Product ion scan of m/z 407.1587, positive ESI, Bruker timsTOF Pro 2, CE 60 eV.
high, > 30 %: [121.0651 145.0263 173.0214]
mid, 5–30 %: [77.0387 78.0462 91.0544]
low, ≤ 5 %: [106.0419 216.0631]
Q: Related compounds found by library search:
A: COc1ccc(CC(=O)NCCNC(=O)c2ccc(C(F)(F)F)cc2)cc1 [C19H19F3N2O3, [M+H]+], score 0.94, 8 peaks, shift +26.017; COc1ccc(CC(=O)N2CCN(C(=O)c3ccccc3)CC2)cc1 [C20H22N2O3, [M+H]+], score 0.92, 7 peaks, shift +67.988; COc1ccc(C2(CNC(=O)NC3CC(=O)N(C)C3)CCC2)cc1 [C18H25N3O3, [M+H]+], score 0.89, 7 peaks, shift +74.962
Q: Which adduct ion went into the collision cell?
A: [M+H]+
Q: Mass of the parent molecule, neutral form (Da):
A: 406.1504
Q: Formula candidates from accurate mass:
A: C21H21F3N2O3 (+2.5 ppm), C14H29F2N2O5PS (+2.8 ppm), C15H32ClFN2O3S2 (-3.1 ppm), C19H26N4O2S2 (+4.2 ppm); 158 CHNOPSFCl formulas within 10 ppm
Q: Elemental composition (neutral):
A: C21H21F3N2O3
Q: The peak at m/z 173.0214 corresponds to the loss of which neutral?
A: C13H18N2O2
Q: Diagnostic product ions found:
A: 121.0651 = methoxybenzyl; 91.0544 = benzyl/tropylium; 77.0387 = phenyl
Q: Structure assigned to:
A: 2-(4-methoxyphenyl)-1-{4-[4-(trifluoromethyl)benzoyl]piperazin-1-yl}ethan-1-one
Q: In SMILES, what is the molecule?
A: COc1ccc(CC(=O)N2CCN(C(=O)c3ccc(C(F)(F)F)cc3)CC2)cc1
